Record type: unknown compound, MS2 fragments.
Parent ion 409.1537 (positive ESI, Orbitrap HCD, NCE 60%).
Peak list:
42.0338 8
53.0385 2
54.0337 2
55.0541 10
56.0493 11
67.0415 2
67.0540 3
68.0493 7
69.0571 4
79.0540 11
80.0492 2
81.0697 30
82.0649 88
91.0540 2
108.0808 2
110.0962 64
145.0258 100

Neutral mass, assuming [M+H]+: 409.1537 - 1.0073 = 408.1464 Da.
Of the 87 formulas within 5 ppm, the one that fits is C21H20F4N2O2 (+0.8 ppm, RDBE 11).
Here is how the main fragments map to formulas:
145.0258 C7H4F3+, loss of C14H17FN2O2
110.0962 C7H12N+, loss of C14H9F4NO2
82.0649 C5H8N+, loss of C16H13F4NO2
81.0697 C6H9+, loss of C15H12F4N2O2
79.0540 C6H7+, loss of C15H14F4N2O2
56.0493 C3H6N+, loss of C18H15F4NO2
55.0541 C4H7+, loss of C17H14F4N2O2
Fragment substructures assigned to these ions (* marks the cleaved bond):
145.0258 *Cc1cc(F)c(F)c(F)c1
110.0962 *C1CN2CCC1CC2
82.0649 *C1CCN(*)CC1
79.0540 *c1cccc(*)c1
The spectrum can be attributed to Tarafenacin, C21H20F4N2O2, O=C(OC1CN2CCC1CC2)N(Cc1cc(F)c(F)c(F)c1)c1cccc(F)c1.
The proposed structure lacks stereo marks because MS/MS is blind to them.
